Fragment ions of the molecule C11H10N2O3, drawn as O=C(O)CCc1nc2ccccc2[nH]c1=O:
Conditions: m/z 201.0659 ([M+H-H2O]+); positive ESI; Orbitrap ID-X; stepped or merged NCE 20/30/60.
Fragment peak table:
m/z 65.038; 6 | 90.034; 5 | 92.049; 17 | 102.034; 2 | 120.044; 5 | 129.045; 5 | 130.040; 7 | 131.060; 2 | 145.076; 23 | 155.060; 23 | 173.071; 100 | 201.066; 40.
